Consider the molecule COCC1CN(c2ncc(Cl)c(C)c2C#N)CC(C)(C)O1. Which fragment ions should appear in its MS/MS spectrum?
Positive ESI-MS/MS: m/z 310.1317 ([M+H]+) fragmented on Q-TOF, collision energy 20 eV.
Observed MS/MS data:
mass/charge | 180.033 | 206.049 | 222.080 | 234.080 | 236.096 | 238.075 | 260.096 | 278.107 | 292.122 | 310.133
int | 34 | 15 | 4 | 8 | 7 | 66 | 5 | 10 | 11 | 100
annotation | C8H7ClN3+ | C10H9ClN3+ | C11H13ClN3+ | C12H13ClN3+ | C12H15ClN3+ | C11H13ClN3O+ | C14H15ClN3+ | C14H17ClN3O+ | C15H19ClN3O+ | C15H21ClN3O2+
